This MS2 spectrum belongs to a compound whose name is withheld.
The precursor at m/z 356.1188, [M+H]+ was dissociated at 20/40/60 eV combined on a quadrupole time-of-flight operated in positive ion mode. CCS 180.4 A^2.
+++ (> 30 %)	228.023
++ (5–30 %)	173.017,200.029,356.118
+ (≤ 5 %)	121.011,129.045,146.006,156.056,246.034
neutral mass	355.1103
precursor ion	C17H18N5O2S+
fragments	228.023 C11H6N3OS+; 200.029 C10H6N3S+
formula	C17H17N5O2S
rdbe	12
groups	amide, pyrrolidine, thiophene, pyrazole, pyrimidine
smiles	NC(=O)CC1CCN(C(=O)c2cnn3c(-c4cccs4)ccnc23)C1
